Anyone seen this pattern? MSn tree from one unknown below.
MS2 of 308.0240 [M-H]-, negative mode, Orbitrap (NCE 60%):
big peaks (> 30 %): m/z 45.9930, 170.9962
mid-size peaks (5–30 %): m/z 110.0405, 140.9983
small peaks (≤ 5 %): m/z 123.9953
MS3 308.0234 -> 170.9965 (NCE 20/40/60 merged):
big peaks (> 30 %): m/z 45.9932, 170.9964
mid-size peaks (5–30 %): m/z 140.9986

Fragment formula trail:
C13H8ClFN3O3- -(C7H4FNO)-> C6H4ClN2O2-
{"formula": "C13H9ClFN3O3", "name": "DTHIB", "smiles": "O=C(Nc1ccc(F)cc1)Nc1ccc(Cl)c([N+](=O)[O-])c1"}
